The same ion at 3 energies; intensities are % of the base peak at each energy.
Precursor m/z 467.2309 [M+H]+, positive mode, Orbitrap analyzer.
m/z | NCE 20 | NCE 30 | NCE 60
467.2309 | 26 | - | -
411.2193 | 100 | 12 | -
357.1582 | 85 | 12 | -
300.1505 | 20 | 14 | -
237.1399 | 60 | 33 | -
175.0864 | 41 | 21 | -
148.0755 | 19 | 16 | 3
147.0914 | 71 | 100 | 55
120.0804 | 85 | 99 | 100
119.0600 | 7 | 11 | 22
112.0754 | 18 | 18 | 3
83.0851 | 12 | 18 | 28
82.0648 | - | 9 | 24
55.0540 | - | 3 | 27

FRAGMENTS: 357.1582 C16H18FN8O+, 300.1505 C17H19FN3O+, 237.1399 C13H18FN2O+, 175.0864 C10H11N2O+, 112.0754 C6H10NO+, 83.0851 C6H11+, 82.0648 C5H8N+, 55.0540 C4H7+
FORMULA: C23H27FN8O2
SMILES: O=C(Nc1ccc(F)c(NC(=O)C2CCCCC2)c1)C1CCN(c2ccc3nnnn3n2)CC1
